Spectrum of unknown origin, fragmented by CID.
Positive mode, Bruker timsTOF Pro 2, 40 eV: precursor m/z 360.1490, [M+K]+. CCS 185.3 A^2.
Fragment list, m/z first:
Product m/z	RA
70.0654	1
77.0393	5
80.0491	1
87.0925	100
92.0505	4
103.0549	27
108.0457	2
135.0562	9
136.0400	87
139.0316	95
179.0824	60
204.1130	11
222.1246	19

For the [M+K]+ case the neutral comes to 360.1490 - 38.9632 = 321.1858 Da.
Taking C17H24FN3O2 from the 16 candidates at 10 ppm (+1.8 ppm error, RDBE 7).
Interpretation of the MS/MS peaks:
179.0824 C9H11N2O2+, loss of C8H13FKN
136.0400 C7H6NO2+, loss of C10H18FKN2
87.0925 C4H11N2+, loss of C13H13FKNO2
Candidate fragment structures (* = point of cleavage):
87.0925 *NC1CCN(*)C1
Confirmed: CCC(=O)N1CCC(NC(=O)NCCCc2cccc(F)c2)C1 (C17H24FN3O2).
